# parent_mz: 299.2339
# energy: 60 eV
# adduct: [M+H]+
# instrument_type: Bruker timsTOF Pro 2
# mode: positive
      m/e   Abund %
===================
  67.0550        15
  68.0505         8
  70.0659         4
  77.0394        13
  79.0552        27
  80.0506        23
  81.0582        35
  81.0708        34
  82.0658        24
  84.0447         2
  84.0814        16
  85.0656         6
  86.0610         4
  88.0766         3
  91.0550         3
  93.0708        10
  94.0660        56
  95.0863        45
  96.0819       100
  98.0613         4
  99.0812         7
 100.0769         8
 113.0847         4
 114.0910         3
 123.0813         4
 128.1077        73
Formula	C16H30N2O3
Smiles	COC1CC(CN(C)C(=O)CC2(O)CCCCC2)N(C)C1
